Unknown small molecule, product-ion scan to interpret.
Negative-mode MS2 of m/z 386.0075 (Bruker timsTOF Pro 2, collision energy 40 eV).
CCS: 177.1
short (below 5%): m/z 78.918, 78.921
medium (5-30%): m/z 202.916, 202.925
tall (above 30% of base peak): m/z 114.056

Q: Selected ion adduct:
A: [M-H]-
Q: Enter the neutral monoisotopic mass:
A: 387.0140
Q: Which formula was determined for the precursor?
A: C15H17BrNO4S-
Q: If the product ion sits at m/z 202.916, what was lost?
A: C9H13NO3
Q: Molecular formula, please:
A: C15H18BrNO4S
Q: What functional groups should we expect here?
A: carboxylic acid, amide, benzene ring, pyrrolidine, aryl bromide
Q: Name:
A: (2R)-1-[4-(4-bromobenzenesulfinyl)butanoyl]pyrrolidine-2-carboxylic acid
Q: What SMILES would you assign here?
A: O=C(O)C1CCCN1C(=O)CCCS(=O)c1ccc(Br)cc1
